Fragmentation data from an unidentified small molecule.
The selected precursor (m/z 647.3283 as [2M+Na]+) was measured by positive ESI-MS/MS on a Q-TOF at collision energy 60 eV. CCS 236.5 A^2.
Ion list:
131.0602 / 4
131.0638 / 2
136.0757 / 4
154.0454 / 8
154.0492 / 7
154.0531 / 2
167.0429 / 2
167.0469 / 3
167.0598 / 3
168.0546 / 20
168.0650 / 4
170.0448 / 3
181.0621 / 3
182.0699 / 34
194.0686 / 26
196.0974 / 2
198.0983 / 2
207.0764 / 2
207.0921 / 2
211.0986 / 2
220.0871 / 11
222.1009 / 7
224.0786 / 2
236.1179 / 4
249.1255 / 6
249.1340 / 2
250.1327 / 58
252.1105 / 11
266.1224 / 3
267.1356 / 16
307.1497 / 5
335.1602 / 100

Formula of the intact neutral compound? C16H20N6O
2D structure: OC1(Cn2ccnn2)CCCN(Cc2cn3ccccc3n2)C1
